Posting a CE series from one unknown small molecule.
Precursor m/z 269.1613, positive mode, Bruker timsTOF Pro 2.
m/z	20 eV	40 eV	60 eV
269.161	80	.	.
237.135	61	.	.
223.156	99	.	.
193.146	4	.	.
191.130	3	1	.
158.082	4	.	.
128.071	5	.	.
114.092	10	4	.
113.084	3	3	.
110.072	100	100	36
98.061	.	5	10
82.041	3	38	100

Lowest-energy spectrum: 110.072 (C5H8N3+) on top. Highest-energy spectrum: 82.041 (C3H4N3+) on top.
Question: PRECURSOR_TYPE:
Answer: [M+H]+
Question: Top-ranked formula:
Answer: C12H20N4O3
Question: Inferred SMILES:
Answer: CCn1ncc(CN2CCCC2(COC)C(=O)O)n1
